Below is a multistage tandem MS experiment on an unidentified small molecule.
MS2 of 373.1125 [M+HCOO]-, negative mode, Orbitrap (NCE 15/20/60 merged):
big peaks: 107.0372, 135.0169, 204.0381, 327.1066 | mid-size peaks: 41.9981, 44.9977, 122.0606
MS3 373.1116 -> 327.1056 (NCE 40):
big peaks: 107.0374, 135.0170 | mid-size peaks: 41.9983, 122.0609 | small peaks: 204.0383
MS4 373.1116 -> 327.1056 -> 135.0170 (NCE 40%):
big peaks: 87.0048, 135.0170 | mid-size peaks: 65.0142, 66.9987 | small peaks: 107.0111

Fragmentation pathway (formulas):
C15H16F3N4O4- -(CH2O2)-> C14H14F3N4O2- -(C10H12N2O2)-> C4H2F3N2-
Q: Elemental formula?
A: C14H15F3N4O2
Q: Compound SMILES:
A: COc1cccc(NC(=O)NCCn2ccc(C(F)(F)F)n2)c1
